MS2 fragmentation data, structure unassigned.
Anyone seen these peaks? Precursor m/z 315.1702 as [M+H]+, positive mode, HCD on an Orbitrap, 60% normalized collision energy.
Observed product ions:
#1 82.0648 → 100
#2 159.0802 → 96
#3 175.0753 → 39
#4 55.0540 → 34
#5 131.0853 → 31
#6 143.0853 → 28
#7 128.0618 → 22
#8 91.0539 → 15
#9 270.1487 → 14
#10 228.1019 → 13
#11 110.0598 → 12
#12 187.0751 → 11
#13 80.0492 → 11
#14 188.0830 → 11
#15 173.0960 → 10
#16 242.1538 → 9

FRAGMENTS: 175.0753 C11H11O2+; 159.0802 C11H11O+; 131.0853 C10H11+; 82.0648 C5H8N+; 55.0540 C4H7+
FORMULA: C18H22N2O3
SMILES: Cc1ccc2c(CN3CCC(C(N)=O)CC3)cc(=O)oc2c1C
NAME: 1-[(7,8-dimethyl-2-oxochromen-4-yl)methyl]piperidine-4-carboxamide
